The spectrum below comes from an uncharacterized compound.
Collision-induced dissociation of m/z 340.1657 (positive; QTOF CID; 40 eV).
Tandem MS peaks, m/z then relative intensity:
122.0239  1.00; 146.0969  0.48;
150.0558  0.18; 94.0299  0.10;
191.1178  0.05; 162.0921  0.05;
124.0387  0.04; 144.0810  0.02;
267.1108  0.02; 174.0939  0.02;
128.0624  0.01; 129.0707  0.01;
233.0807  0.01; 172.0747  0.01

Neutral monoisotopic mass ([M+H]+): 340.1657 - 1.0073 = 339.1584 Da
My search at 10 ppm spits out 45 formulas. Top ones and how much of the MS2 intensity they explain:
C19H21N3O3 +0.4 ppm, 99%
C12H21N9OS -1.6 ppm, 99%
C14H22ClN7O +2.9 ppm, 99%
C16H22FN3O4 -3.0 ppm, 99%
C13H22N7O2P +3.4 ppm, 100%
Coverage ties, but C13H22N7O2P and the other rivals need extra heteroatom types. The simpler C19H21N3O3 is right (+0.4 ppm; RDBE 11).
Formulas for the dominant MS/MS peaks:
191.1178 C11H15N2O+, loss of C8H7NO2
150.0558 C8H8NO2+, loss of C11H14N2O
146.0969 C10H12N+, loss of C9H10N2O3
122.0239 C6H4NO2+, loss of C13H18N2O
94.0299 C5H4NO+, loss of C14H18N2O2
Fragment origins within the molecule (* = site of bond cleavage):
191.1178 *N1CCC(C(N)=O)(c2ccccc2)C1
150.0558 *C(=O)c1ccc(OCC)nc1
146.0969 *N1CCC(*)(c2ccccc2)C1
122.0239 *Oc1ccc(C(*)=O)cn1
The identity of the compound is CCOc1ccc(C(=O)N2CCC(C(N)=O)(c3ccccc3)C2)cn1, formula C19H21N3O3.
